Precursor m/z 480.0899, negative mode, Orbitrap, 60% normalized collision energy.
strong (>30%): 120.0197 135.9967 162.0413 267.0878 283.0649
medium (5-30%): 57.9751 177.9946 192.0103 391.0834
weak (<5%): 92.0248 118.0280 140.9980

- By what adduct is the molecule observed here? [M-H]-
- Theoretical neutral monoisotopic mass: 481.0975
- Formula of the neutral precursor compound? C23H20ClN5O3S
- What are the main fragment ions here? 118.0280 C5H2N4-; 57.9751 CNS-
- Which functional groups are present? amide, methoxy, thioether, benzene ring, pyrimidine, aryl chloride
- Structure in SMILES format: COc1ccc(NC(=O)CSc2nc3nccnc3c(=O)n2Cc2ccc(C)cc2)cc1Cl
